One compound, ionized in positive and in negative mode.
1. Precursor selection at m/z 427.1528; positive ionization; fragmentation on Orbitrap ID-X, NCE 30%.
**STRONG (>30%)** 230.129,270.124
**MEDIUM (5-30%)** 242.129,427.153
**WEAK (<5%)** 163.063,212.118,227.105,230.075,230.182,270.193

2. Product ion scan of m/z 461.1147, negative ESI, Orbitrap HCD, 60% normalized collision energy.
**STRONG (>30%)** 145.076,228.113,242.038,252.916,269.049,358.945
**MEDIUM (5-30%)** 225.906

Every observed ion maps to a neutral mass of 426.1455 from 427.1528 as [M+H]+, 426.1453 from 461.1147 as [M+Cl]-.
State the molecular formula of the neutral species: C22H23ClN4O3
Q: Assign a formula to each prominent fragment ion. from the [M+H]+ precursor, 270.124 C15H16N3O2+, 242.129 C14H16N3O+, 230.129 C13H16N3O+, 212.118 C13H14N3+
Connectivity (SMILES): COc1ccc(NC(=O)Cn2c(Nc3cc(C)cc(C)c3)nc(C)cc2=O)cc1Cl
